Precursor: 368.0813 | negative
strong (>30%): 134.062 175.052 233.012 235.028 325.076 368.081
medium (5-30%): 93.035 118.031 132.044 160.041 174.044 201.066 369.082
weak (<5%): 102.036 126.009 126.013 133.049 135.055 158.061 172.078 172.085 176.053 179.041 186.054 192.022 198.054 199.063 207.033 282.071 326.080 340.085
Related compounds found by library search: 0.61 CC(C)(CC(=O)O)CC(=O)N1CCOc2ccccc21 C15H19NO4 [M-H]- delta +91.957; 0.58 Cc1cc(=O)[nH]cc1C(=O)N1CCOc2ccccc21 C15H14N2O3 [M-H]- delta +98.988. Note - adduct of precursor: [M-H]-. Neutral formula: C19H16ClN3O3. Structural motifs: amide, lactam, benzene ring, aryl chloride. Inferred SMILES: O=C(Cc1noc2ccccc12)NC1CCN(c2ccc(Cl)cc2)C1=O. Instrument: Bruker timsTOF Pro 2. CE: 20 eV. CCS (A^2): 187.8.
